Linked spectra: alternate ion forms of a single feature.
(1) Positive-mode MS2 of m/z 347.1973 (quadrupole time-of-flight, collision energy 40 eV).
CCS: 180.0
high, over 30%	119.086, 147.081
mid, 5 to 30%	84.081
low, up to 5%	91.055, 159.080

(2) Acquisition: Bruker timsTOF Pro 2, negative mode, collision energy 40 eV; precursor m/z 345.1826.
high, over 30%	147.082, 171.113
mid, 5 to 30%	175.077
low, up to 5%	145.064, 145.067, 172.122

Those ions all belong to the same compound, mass 346.1900 from 347.1973 as [M+H]+; 346.1899 from 345.1826 as [M-H]-.
formula	C19H26N2O4
fragments	from the [M+H]+ precursor, 159.080 C11H11O+; 147.081 C10H11O+; 119.086 C9H11+; 84.081 C5H10N+
smiles	C(C(=O)O)N(C)C1CCN(C(=O)C2COc3cc(C)c(C)cc32)CC1
